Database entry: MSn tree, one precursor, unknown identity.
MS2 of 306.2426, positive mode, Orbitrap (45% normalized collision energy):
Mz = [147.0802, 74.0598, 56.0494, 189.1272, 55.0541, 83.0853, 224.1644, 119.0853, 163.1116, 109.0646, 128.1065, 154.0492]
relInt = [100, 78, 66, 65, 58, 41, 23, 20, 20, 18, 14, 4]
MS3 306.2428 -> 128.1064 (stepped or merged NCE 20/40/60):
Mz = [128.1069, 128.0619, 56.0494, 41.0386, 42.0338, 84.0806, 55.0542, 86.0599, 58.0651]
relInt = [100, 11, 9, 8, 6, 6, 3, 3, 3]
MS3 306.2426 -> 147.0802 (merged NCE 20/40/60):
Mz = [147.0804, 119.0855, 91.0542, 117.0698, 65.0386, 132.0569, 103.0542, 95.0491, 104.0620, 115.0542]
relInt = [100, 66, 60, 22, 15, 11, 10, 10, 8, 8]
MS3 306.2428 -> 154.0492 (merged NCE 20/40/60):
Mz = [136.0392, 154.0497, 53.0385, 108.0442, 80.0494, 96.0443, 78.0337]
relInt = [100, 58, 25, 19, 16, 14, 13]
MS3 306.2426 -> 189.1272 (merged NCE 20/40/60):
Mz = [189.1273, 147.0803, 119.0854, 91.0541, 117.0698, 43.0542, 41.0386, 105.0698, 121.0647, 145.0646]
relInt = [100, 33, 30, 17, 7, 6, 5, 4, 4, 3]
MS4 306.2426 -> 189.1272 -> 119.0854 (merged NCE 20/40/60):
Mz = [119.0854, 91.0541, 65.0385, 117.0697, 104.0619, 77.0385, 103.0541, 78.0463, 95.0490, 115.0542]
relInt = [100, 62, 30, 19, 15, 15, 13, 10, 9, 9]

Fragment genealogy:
C19H32NO2+ -(C12H18O)-> C7H14NO+
C19H32NO2+ -(C9H21NO)-> C10H11O+
C19H32NO2+ -(C6H15NO)-> C13H17O+ -(C4H6O)-> C9H11+
adduct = [M+H]+
formula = C19H31NO2
smiles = Cc1ccc(C(C)C)c(OCC(O)CNC2CCCCC2)c1
